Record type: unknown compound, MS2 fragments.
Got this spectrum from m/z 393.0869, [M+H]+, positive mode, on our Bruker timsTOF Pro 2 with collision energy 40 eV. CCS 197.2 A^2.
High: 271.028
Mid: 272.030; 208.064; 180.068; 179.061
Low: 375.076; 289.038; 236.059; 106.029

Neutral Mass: 392.0789
Precursor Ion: C19H14ClN6O2+
Fragments: 271.028 C14H8ClN2O2+, 180.068 C12H8N2+, 179.061 C12H7N2+
Formula: C19H13ClN6O2
Rdbe: 16
Groups: amide, nitrile, benzene ring, furan, pyrazole, aryl chloride
Smiles: Cc1n[nH]c(NC(=O)c2cc(-c3ccco3)n(-c3cccc(Cl)c3)n2)c1C#N
Name: 1-(3-chlorophenyl)-N-(4-cyano-3-methyl-1H-pyrazol-5-yl)-5-(furan-2-yl)-1H-pyrazole-3-carboxamide
